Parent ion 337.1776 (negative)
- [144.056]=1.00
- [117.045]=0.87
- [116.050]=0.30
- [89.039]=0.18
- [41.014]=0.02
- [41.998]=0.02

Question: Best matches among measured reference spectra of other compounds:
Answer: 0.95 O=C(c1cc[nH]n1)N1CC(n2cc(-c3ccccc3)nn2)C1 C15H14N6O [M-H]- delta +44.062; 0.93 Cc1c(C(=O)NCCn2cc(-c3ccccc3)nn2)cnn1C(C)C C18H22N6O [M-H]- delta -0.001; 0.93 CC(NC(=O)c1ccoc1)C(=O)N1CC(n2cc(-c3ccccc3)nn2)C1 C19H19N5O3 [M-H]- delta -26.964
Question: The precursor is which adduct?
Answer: [M-H]-
Question: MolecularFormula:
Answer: C18H22N6O
Question: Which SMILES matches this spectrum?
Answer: CC(C)c1cc(C(=O)NCCn2cc(-c3ccccc3)nn2)n(C)n1
Question: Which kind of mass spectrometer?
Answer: Orbitrap ID-X
Question: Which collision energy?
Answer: NCE 60
